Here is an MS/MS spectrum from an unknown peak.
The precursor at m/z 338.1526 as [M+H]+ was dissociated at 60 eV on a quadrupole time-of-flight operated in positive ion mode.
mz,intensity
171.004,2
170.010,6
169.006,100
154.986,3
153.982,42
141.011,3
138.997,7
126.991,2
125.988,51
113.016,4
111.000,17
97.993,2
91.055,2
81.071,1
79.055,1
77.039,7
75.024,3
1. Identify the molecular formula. C18H24ClNO3
2. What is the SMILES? c1(C(=O)N2CCCC2C2CCCCC2O)c(Cl)cccc1OC
3. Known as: 2-[1-(2-chloro-6-methoxybenzoyl)pyrrolidin-2-yl]cyclohexan-1-ol
